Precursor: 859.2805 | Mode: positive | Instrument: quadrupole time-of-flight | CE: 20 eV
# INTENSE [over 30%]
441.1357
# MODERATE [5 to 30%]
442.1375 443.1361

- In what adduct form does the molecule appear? [2M+Na]+
- Determine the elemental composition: C20H20F2N4O4
